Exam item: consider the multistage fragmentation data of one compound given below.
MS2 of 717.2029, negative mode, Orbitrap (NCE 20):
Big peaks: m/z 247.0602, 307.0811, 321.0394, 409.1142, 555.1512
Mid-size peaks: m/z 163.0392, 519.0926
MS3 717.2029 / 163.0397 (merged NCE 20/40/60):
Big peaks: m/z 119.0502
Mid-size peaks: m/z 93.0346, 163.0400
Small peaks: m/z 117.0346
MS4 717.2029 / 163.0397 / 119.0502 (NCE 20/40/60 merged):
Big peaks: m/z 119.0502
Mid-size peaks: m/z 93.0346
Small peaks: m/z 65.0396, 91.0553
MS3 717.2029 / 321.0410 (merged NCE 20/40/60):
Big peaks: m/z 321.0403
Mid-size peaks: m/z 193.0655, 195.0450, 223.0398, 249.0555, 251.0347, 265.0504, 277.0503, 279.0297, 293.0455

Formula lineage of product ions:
C34H37O17-, minus C25H30O14 gives C9H7O3-, minus CO2 gives C8H7O-
Q: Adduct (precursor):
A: [M-H]-
Q: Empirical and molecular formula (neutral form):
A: C34H38O17
Q: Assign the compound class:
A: Organic oxygen compounds / Organooxygen compounds
Q: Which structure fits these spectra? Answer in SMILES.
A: COc1cc(-c2c(C)cc(OC3OC(CO)C(O)C(O)C3O)cc2OC2OC(CO)C(O)C(O)C2OC(=O)C=Cc2ccc(O)cc2)oc(=O)c1
Q: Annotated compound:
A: Aloenin B
